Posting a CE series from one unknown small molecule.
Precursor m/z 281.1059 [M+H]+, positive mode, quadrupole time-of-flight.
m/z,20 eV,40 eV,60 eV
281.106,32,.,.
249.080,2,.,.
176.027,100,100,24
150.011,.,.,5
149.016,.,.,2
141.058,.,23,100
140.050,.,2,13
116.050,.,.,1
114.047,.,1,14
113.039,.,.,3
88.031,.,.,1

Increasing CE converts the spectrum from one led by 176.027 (C10H7ClN+) to one led by 141.058 (C10H7N+).
fragments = 176.027 C10H7ClN+, 141.058 C10H7N+, 140.050 C10H6N+
formula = C14H17ClN2O2
smiles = COCC(CO)NCc1ccc(Cl)c2cccnc12
